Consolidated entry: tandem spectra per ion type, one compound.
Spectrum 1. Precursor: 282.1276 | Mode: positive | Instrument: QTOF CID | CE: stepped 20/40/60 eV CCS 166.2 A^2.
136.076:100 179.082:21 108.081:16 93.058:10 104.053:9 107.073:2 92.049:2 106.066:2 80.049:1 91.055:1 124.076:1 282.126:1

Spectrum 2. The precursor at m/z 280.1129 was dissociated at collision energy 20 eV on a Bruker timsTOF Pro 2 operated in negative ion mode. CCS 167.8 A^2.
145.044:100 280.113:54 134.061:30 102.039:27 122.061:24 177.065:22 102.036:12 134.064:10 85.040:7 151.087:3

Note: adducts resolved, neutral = 281.1203 from 282.1276 as [M+H]+; 281.1202 from 280.1129 as [M-H]-.
Formula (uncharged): C13H19N3O2S
Identify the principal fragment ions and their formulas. from the [M-H]- precursor, 177.065 C9H9N2O2-; 145.044 C5H9N2OS-; 134.061 C8H8NO-; 122.061 C7H8NO-; 102.039 C4H8NS-
Structure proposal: Cc1cc(C)c(CNC(=O)N2CCSCC2)c(=O)[nH]1
